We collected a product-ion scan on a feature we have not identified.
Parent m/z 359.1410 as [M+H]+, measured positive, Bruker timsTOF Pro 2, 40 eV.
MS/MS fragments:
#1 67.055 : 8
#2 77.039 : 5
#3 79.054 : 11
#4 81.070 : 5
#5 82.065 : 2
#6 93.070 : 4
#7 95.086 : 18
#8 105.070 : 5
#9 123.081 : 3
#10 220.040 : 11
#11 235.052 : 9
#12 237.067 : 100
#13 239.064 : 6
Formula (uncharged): C17H21F3N2OS
Candidate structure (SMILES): O=C(C1CC1C1CCC1)N1CCC(c2nc(C(F)(F)F)cs2)CC1
